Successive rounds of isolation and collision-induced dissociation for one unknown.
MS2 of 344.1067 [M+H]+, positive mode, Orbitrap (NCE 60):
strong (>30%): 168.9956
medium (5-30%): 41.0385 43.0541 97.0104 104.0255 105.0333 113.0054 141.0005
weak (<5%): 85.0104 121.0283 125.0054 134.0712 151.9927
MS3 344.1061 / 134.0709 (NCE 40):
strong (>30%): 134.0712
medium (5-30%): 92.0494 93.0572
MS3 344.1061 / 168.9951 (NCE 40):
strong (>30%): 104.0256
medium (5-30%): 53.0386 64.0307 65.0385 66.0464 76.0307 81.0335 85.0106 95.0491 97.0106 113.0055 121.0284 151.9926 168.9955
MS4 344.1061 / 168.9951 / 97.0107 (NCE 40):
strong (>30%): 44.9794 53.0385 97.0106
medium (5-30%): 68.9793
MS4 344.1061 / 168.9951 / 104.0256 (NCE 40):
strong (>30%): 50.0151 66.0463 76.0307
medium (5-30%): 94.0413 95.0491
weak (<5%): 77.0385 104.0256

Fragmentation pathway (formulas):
C17H18N3O3S+, minus C10H10O3S gives C7H8N3+
C17H18N3O3S+, minus C10H13N3 gives C7H5O3S+, minus C2O3 gives C5H5S+
C17H18N3O3S+, minus C10H13N3 gives C7H5O3S+, minus HO2S gives C7H4O+
{"formula": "C17H17N3O3S", "smiles": "CCCS(=O)(=O)c1ccccc1C(=O)Nc1nc2ccccc2[nH]1", "name": "N-(1H-1,3-benzodiazol-2-yl)-2-(propane-1-sulfonyl)benzamide"}
